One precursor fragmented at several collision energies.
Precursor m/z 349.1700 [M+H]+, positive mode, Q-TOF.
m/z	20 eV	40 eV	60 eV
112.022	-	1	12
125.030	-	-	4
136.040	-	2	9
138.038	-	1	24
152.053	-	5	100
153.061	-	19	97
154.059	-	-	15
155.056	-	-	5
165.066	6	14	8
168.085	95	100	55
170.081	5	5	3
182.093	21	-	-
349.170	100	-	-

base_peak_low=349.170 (C17H25N4O2S+); base_peak_high=152.053 (C8H10NS+)
FRAGMENTS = 182.093 C8H12N3O2+; 168.085 C9H14NS+; 165.066 C8H9N2O2+; 153.061 C8H11NS+; 152.053 C8H10NS+; 138.038 C7H8NS+; 112.022 C5H6NS+
FORMULA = C17H24N4O2S
NAME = N-[1-(4-tert-butyl-1,3-thiazol-2-yl)ethyl]-2,5,6-trimethyl-3-oxo-2,3-dihydropyridazine-4-carboxamide
SMILES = Cc1nn(C)c(=O)c(C(=O)NC(C)c2nc(C(C)(C)C)cs2)c1C
